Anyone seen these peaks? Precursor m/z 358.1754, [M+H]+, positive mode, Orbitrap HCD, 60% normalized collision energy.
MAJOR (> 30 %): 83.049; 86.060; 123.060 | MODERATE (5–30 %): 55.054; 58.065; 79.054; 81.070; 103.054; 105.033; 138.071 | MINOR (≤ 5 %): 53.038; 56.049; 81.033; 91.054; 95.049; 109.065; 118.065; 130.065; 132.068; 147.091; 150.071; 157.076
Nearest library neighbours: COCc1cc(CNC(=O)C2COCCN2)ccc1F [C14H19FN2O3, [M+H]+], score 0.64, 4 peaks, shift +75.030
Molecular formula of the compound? C19H23N3O4
Major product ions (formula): 86.060 C4H8NO+, 83.049 C5H7O+, 81.070 C6H9+, 58.065 C3H8N+, 55.054 C4H7+
Canonical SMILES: O=C(CCC1CCOC1)N1CCOCC1c1noc(-c2ccccc2)n1
